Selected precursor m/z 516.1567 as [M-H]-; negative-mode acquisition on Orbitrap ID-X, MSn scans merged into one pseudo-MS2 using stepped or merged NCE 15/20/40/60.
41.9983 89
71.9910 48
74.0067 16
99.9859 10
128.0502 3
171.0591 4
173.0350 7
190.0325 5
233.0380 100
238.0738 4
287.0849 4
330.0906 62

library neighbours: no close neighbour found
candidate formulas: C23H27N5O7S (+1.7 ppm), C18H25ClF5N7O3 (+2.4 ppm), C29H28FN3OS2 (-3.5 ppm), C20H31N5O7S2 (-4.9 ppm); 207 CHNOPSFCl formulas within 5 ppm
formula: C23H27N5O7S
precursor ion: C23H26N5O7S-
fragments: 330.0906 C16H16N3O3S-; 233.0380 C11H9N2O2S-; 74.0067 C2H4NS-; 71.9910 C2H2NS-; 41.9983 CNO-
diagnostic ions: 41.9983 = cyanate
class: Organic acids and derivatives > Carboxylic acids and derivatives > Amino acids, peptides, and analogues
smiles: CCN1CCN(C(=O)NC(C(=O)NC2C(=O)N3C2SC(C)(C)C3C(=O)O)c2ccccc2)C(=O)C1=O
name: piperacillin
